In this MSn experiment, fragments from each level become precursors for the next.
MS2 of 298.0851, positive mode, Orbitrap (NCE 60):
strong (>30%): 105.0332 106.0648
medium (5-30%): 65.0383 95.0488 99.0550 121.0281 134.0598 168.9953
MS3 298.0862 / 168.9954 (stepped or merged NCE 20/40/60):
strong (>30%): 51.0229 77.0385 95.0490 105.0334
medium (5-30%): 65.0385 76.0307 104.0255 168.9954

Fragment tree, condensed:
C12H16N3O4S+, minus C5H11N3O gives C7H5O3S+
ADDUCT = [M+H]+
FORMULA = C12H15N3O4S
SMILES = C1(=O)CN(S(=O)(=O)c2cccc(C(=O)NC)c2)CCN1
